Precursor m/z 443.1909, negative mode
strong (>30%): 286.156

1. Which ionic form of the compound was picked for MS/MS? [M+HCOO]-
2. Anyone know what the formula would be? C19H25F3N4O2
3. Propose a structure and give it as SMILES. O=C(NC1CCCc2cn(C3CCCC3)nc21)C1CC(=O)N(CC(F)(F)F)C1
4. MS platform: Bruker timsTOF Pro 2
5. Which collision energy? 40 eV
6. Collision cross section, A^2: 202.8
